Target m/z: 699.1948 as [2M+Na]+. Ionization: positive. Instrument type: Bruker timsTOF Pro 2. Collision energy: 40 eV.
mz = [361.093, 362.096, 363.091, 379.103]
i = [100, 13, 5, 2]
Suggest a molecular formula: C16H19ClN2O4. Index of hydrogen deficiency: 8.
